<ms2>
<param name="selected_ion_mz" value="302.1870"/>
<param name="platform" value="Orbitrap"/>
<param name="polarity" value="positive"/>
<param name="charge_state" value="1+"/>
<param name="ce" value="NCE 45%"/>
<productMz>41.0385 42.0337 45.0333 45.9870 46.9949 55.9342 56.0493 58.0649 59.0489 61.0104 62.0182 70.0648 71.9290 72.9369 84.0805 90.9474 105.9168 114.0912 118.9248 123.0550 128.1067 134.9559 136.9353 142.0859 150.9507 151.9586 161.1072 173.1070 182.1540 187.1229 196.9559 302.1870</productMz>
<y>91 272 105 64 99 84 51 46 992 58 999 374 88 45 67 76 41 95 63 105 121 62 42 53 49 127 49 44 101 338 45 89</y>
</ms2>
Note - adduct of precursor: [M+H]+. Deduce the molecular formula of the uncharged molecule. C17H23N3O2. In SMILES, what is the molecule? CCOCC(=O)N1CC(n2c(C(C)C)nc3ccccc32)C1.
